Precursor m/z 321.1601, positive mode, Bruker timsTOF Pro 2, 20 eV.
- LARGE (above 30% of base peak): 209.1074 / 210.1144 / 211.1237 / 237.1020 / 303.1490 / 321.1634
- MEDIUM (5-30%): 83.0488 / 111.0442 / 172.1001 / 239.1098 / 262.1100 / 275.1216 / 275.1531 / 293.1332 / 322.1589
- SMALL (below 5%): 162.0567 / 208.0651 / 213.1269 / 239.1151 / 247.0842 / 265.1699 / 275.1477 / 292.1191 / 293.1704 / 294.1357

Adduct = [M+H-H2O]+
Precursor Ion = C20H21N2O2+
Fragments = 303.1490 C20H19N2O+; 237.1020 C15H13N2O+; 211.1237 C14H15N2+; 210.1144 C14H14N2+; 209.1074 C14H13N2+
Formula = C20H22N2O3
Rdbe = 11
Groups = amide; alcohol; benzene ring; indole
Smiles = c1cccc2c1c1cc(NC(=O)C(O)C3(O)CCC3)ccc1n2CC
